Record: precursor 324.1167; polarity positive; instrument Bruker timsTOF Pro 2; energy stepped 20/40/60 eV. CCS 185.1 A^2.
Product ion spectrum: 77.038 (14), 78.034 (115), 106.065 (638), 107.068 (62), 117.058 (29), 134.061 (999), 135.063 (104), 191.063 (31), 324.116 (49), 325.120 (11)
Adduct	[M+H]+
Candidate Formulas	C18H17N3OS (+0.6 ppm), C15H18FN3O2S (-2.9 ppm), C11H19F5NO2P (+6.4 ppm), C10H13F4N7O (-7.3 ppm); 53 CHNOPSFCl formulas within 10 ppm
Formula	C18H17N3OS
Precursor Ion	C18H18N3OS+
Fragments	191.063 C10H11N2S+; 134.061 C8H8NO+; 106.065 C7H8N+; 78.034 C5H4N+
Smiles	Cc1csc(-c2ccc(NC(=O)CCc3ccccn3)cc2)n1
